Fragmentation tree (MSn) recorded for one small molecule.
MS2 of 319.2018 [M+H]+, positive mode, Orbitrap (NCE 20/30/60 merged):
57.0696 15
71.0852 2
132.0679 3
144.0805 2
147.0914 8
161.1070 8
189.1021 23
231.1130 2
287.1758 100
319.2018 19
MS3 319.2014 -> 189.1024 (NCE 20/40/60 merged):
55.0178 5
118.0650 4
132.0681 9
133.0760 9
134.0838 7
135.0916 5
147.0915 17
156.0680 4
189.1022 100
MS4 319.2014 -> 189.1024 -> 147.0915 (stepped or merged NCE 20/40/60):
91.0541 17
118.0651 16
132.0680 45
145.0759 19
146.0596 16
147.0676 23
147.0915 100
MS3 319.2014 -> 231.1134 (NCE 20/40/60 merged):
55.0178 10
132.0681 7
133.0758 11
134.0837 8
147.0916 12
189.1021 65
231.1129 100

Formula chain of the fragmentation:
C18H27N2O3+ -(C7H14O2)-> C11H13N2O+ -(C2H2O)-> C9H11N2+
C18H27N2O3+ -(C5H12O)-> C13H15N2O2+
FORMULA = C18H26N2O3
NAME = N-[1-(2-METHOXYETHYL)-2-OXO-1,2,3,4-TETRAHYDROQUINOLIN-6-YL]-3,3-DIMETHYLBUTANAMIDE
SMILES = COCCN1C(=O)CCc2cc(NC(=O)CC(C)(C)C)ccc21
